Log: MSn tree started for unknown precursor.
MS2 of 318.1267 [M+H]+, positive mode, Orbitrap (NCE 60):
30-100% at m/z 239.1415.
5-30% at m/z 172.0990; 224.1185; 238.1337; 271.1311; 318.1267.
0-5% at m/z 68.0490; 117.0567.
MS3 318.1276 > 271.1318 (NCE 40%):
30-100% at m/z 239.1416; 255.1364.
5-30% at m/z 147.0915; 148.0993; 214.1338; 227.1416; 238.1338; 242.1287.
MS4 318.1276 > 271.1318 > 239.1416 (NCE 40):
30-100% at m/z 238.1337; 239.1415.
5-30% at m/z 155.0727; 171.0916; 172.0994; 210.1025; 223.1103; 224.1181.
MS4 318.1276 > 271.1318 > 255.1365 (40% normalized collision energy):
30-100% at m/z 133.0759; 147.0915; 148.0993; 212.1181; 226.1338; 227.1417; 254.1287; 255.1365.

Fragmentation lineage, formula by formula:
C16H20N3O2S+ -(CH3S)-> C15H17N3O2+ -(O2)-> C15H17N3+
C16H20N3O2S+ -(CH3S)-> C15H17N3O2+ -(O)-> C15H17N3O+
formula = C16H19N3O2S
smiles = c1(Nc2ccc(S(C)(=O)=O)cc2)cc(CC)nc(C2CC2)n1
